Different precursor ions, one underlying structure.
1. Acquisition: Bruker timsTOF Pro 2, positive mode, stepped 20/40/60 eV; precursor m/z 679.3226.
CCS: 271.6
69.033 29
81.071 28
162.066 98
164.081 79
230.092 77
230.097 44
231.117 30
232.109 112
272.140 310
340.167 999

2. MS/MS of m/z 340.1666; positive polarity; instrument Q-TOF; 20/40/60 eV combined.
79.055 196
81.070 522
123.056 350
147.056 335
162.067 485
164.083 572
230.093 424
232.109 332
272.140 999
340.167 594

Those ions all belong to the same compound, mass 339.1577 from 679.3226 as [2M+H]+, 339.1593 from 340.1666 as [M+H]+.
Q: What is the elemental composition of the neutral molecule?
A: C19H21N3O3
Q: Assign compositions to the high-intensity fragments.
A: from the [2M+H]+ precursor, 340.167 C19H22N3O3+; 272.140 C15H18N3O2+; 232.109 C12H14N3O2+; 164.081 C8H10N3O+; 162.066 C8H8N3O+
Q: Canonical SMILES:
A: O=C(Nc1ccc(OCc2noc(C3CC3)n2)cc1)C1CC=CCC1
